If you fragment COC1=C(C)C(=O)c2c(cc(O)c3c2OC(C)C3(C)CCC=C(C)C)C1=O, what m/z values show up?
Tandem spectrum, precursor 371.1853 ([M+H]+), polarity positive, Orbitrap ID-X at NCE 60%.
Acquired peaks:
+++ (over 30%): 218.057, 69.070, 233.081, 247.060
++ (5 to 30%): 217.050, 219.065, 232.037, 189.055, 191.070, 55.054, 190.062, 41.038, 201.055, 204.042, 243.065, 230.058
